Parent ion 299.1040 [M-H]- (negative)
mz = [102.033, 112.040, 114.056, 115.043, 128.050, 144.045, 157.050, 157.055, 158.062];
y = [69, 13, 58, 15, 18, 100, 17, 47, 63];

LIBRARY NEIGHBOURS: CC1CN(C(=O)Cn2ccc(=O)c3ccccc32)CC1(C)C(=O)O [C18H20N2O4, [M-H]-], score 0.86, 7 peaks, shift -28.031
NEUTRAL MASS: 300.1110
CANDIDATE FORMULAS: C16H16N2O4 (+0.9 ppm), C9H22ClN4O3P (-1.8 ppm), C15H21ClO4 (-5.2 ppm); 43 CHNOPSFCl formulas within 10 ppm
FORMULA: C16H16N2O4
SMILES: O=C(O)C1CCN(C(=O)Cn2ccc(=O)c3ccccc32)C1
INSTRUMENT: Bruker timsTOF Pro 2
COLLISION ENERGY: 60 eV
CCS: 180.0
